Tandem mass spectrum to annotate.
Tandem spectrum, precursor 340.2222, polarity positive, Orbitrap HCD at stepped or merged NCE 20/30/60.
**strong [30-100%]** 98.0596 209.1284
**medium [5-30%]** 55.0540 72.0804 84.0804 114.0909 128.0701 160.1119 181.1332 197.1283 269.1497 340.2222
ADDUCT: [M+H]+
FORMULA: C17H29N3O4
SMILES: CC(C)N(CCC(=O)O)C(=O)C1CCCN(C(=O)N2CCCC2)C1
